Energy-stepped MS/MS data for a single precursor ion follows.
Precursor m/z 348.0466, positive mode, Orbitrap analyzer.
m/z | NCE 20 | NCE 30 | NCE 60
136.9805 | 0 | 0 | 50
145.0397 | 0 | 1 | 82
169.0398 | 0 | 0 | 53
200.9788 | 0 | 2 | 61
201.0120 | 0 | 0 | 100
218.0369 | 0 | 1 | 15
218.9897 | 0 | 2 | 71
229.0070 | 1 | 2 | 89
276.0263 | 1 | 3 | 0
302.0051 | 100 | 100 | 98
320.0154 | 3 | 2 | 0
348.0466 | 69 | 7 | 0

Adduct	[M+H]+
Formula	C15H13N3O3S2
Smiles	CCOC(=O)c1cnc(SC)nc1Sc1nc2ccccc2o1
